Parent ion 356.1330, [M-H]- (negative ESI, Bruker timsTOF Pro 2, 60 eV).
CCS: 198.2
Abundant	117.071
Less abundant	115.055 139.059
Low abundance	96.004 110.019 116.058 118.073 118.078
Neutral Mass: 357.1399
Precursor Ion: C20H22NO3S-
Fragments: 139.059 C8H11S-, 117.071 C9H9-, 115.055 C9H7-, 110.019 C6H6S-, 96.004 C5H4S-
Formula: C20H23NO3S
Rdbe: 10
Groups: carboxylic acid, amide, benzene ring, pyrrolidine, thiophene
Smiles: CCCc1cc(C(=O)N2CC(C(=O)O)C(c3ccccc3)C2)sc1C
Name: rac-(3R,4R)-1-(5-methyl-4-propylthiophene-2-carbonyl)-4-phenylpyrrolidine-3-carboxylic acid
